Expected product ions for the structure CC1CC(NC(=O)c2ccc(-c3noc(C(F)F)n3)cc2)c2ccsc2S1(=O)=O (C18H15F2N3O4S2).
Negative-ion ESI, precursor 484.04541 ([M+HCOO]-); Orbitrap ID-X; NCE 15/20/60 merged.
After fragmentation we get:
high [30-100%] | 119.00582 [C3HF2N2O-], 438.04014 [C18H14F2N3O4S2-]
mid [5-30%] | 63.96198 [O2S-], 82.99566 [C4H3S-], 105.00113 [C3H5O2S-], 107.99096 [C5H2NS-], 116.03760 [C7H4N2-], 224.02830
